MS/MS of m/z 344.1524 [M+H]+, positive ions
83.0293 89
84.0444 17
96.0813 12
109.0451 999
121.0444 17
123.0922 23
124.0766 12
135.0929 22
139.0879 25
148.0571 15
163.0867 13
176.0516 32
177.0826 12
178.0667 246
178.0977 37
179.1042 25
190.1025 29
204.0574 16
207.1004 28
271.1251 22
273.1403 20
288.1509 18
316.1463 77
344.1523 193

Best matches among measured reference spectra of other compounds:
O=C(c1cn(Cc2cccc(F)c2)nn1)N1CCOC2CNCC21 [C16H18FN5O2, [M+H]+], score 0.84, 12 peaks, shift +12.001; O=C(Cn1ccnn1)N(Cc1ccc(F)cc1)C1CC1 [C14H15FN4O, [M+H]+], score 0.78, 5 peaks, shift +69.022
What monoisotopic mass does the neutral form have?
343.1445
Which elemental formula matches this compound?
C17H18FN5O2
Compute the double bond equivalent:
11
Can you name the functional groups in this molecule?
amide, lactam, benzene ring, piperidine, aryl fluoride
Structure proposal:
O=C1NCC2C1CCCN2C(=O)c1cn(Cc2cccc(F)c2)nn1
Instrument:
Bruker timsTOF Pro 2
Collision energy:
20/40/60 eV combined
Collision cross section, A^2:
183.2
